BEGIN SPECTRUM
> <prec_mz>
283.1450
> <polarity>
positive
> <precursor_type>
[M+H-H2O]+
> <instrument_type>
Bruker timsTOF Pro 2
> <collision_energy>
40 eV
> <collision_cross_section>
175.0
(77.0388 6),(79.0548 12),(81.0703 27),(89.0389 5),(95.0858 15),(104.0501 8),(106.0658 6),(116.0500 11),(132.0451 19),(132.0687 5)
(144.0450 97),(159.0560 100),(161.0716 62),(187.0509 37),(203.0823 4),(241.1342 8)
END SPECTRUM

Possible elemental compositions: C15H25O4P (-2.5 ppm), C17H20N2O3 (+3.0 ppm), C9H25ClN6OS (-5.4 ppm), C17H23ClF2 (+8.8 ppm); 32 CHNOPSFCl formulas within 10 ppm
Which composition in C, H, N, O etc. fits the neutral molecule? C17H20N2O3
What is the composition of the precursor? C17H19N2O2+
Annotated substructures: amide, alcohol, benzene ring
Structure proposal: O=C(CC1(O)CCCCC1)Nc1cccc(-c2ncco2)c1
Q: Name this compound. 2-(1-hydroxycyclohexyl)-N-[3-(1,3-oxazol-2-yl)phenyl]acetamide
